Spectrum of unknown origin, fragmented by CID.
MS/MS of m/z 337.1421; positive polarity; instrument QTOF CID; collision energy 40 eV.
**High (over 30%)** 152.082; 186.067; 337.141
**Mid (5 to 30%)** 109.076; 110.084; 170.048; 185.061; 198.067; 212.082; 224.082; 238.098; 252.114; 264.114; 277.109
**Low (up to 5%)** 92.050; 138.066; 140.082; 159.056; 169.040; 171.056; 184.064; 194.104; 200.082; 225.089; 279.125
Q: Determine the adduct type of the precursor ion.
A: [M+H]+
Q: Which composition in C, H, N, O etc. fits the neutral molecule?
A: C17H16N6O2
Q: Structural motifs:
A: aniline nitrogen; benzene ring; piperidine; furan; pyrimidine
Q: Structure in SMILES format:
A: O=c1nc(C2CCCN(c3ncnc4c3oc3ccccc34)C2)[nH][nH]1
